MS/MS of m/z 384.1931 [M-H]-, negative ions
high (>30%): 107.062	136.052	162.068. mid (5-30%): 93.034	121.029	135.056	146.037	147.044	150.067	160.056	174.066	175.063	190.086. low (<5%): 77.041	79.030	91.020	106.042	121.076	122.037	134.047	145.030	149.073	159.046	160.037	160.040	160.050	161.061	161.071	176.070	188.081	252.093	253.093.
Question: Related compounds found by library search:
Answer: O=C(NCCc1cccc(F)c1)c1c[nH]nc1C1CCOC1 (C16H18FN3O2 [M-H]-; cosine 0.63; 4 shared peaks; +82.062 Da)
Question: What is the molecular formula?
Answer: C21H27N3O4
Question: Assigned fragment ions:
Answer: 162.068 C8H8N3O-, 160.056 C10H8O2-, 146.037 C7H4N3O-, 136.052 C6H6N3O-, 135.056 C7H7N2O-, 121.029 C7H5O2-, 107.062 C6H7N2-, 93.034 C6H5O-
Question: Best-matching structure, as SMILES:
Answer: COc1cc(CC2CN(C(=O)c3n[nH]c4c3CC(C)OC4C)C2)cc(OC)c1
Question: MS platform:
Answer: Bruker timsTOF Pro 2
Question: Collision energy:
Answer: 60 eV
Question: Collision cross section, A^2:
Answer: 198.7
